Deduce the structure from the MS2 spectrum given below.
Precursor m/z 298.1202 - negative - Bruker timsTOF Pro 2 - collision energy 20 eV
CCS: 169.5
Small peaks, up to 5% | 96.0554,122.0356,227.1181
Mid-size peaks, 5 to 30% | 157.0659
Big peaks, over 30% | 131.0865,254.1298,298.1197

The [M-H]- assignment implies a neutral mass of 298.1202 + 1.0073 = 299.1275 Da.
Of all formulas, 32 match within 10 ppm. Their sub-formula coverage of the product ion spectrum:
C16H17N3O3 +1.6 ppm, 100%
C13H18FN3O4 -2.2 ppm, 100%
C10H18N7O2P +5.1 ppm, 100%
Candidate C16H17N3O3 preferred (+1.6 ppm, RDBE 10); candidates such as C13H18FN3O4 achieve the same coverage only with more heteroatom kinds.
Formulas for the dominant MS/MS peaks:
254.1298 C15H16N3O-, loss of carbon dioxide (CO2)
157.0659 C11H9O-, loss of C5H7N3O2
131.0865 C10H11-, loss of C6H5N3O3
Structural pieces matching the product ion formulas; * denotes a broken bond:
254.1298 *Cn1cc(NC(=O)Cc2ccc3c(c2)CCC3)cn1
157.0659 *C(=O)Cc1ccc2c(c1)CCC2
131.0865 *Cc1ccc2c(c1)CCC2
Hence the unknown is C(=O)(O)Cn1cc(NC(=O)Cc2ccc3c(c2)CCC3)cn1, corresponding to C16H17N3O3.
